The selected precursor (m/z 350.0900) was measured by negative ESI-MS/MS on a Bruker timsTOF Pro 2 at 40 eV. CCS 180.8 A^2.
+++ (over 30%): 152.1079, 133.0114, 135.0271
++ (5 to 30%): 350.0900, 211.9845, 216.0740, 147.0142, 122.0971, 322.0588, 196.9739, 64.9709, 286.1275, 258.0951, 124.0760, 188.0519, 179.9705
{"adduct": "[M-H]-", "formula": "C17H21NO3S2", "fragments": "322.0588 C15H16NO3S2-; 211.9845 C8H6NO2S2-; 196.9739 C8H5O2S2-; 152.1079 C9H14NO-; 135.0271 C8H7S-; 133.0114 C8H5S-; 122.0971 C8H12N-; 64.9709 HO2S-", "smiles": "O=S(=O)(NCC1CCOC2(CCC2)C1)c1csc2ccccc12", "name": "N-({5-oxaspiro[3.5]nonan-8-yl}methyl)-1-benzothiophene-3-sulfonamide"}
